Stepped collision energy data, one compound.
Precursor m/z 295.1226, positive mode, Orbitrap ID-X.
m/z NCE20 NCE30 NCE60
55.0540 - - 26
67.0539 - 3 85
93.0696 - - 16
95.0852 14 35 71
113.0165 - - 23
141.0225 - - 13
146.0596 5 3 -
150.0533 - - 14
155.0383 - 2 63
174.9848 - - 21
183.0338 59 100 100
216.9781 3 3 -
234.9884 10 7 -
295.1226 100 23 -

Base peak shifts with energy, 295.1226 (C13H19N4O2S+) first, then 183.0338 (C6H7N4OS+) at the top of the ramp.
Precursor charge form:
[M+H]+
Key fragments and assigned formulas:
183.0338 C6H7N4OS+; 155.0383 C5H7N4S+; 150.0533 C6H6N4O+; 141.0225 C4H5N4S+; 95.0852 C7H11+; 93.0696 C7H9+; 67.0539 C5H7+; 55.0540 C4H7+
What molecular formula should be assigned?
C13H18N4O2S
What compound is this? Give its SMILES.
N(c1ncc2c(n1)SCC(=O)N2)C1CCC(O)C(C)C1
